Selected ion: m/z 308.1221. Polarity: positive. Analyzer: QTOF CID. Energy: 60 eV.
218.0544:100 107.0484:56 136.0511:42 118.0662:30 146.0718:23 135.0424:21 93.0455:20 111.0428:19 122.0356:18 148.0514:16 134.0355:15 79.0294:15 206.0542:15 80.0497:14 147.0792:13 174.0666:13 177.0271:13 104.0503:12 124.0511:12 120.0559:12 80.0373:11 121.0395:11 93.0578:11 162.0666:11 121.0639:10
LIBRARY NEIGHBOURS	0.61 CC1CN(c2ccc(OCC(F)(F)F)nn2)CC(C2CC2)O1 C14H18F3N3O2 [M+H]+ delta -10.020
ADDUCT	[M+H]+
CANDIDATE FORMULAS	C12H16F3N3O3 (+1.5 ppm), C20H15F2N (-7.9 ppm), C14H23ClFNOS (-8.0 ppm); 37 CHNOPSFCl formulas within 10 ppm
FORMULA	C12H16F3N3O3
FRAGMENTS	218.0544 C8H7F3N3O+; 206.0542 C7H7F3N3O+; 177.0271 C6H4F3N2O+; 174.0666 C9H8N3O+; 146.0718 C8H8N3+; 136.0511 C6H6N3O+; 80.0497 C5H6N+; 79.0294 C4H3N2+
NAME	[(2S,4R)-4-methoxy-1-[6-(2,2,2-trifluoroethoxy)pyridazin-3-yl]pyrrolidin-2-yl]methanol
SMILES	COC1CC(CO)N(c2ccc(OCC(F)(F)F)nn2)C1
